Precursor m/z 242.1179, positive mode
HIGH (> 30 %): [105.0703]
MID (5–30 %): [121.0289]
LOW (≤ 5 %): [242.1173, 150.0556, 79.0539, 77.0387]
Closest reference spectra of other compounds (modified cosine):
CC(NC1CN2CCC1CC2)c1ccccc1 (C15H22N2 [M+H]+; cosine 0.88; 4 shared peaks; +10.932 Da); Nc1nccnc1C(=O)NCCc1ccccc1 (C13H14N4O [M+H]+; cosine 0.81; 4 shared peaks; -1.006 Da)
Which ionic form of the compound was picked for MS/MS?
[M+H]+
Monoisotopic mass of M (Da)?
241.1103
Formula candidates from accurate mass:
C15H15NO2 (+1.4 ppm), C10H18F3NS (-2.4 ppm), C12H16FNO3 (-3.3 ppm), C7H19N3O4S (+4.1 ppm), C7H20ClN5S (-9.0 ppm); 14 CHNOPSFCl formulas within 10 ppm
So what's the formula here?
C15H15NO2
Annotated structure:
Cc1ccc(CNC(=O)c2cccc(O)c2)cc1
MS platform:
Bruker timsTOF Pro 2
Which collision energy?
20 eV
Collision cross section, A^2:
159.3
